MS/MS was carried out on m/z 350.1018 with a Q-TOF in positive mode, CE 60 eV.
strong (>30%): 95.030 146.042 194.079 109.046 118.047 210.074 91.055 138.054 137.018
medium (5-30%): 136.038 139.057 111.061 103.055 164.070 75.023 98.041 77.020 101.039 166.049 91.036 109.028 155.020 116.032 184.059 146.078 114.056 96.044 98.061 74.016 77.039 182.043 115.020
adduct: [M+H]+
neutral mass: 349.0937
formula: C15H15F4NO4
groups: carboxylic acid, amide, benzene ring, pyrrolidine, trifluoromethyl, aryl fluoride
name: 1-[2-(3-fluorophenoxy)propanoyl]-3-(trifluoromethyl)pyrrolidine-3-carboxylic acid
smiles: CC(Oc1cccc(F)c1)C(=O)N1CCC(C(=O)O)(C(F)(F)F)C1
